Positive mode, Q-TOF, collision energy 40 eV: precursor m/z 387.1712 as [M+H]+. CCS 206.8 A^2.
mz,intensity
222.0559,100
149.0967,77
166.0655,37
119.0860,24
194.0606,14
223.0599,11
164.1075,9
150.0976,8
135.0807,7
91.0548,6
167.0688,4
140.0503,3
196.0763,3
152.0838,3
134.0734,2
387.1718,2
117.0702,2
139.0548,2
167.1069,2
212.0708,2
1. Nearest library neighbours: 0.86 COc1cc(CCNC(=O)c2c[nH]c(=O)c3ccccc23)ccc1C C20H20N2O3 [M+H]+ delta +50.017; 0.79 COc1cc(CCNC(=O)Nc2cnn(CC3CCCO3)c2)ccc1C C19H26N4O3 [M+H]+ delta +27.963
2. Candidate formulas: C24H22N2O3 (+2.3 ppm), C20H26F3O2P (+4.3 ppm), C18H33Cl2FOS (+6.7 ppm), C16H29ClF2N2O2S (+8.5 ppm); 100 CHNOPSFCl formulas within 10 ppm
3. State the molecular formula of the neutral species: C24H22N2O3
4. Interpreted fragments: 222.0559 C14H8NO2+; 194.0606 C13H8NO+; 166.0655 C12H8N+; 164.1075 C10H14NO+; 149.0967 C10H13O+; 140.0503 C10H6N+; 135.0807 C9H11O+; 119.0860 C9H11+
5. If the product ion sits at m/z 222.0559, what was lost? C10H15NO
6. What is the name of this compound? 3-(4-cyanophenoxy)-N-(4-methoxy-2,3,6-trimethylphenyl)benzamide
7. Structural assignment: COc1cc(C)c(NC(=O)c2cccc(Oc3ccc(C#N)cc3)c2)c(C)c1C
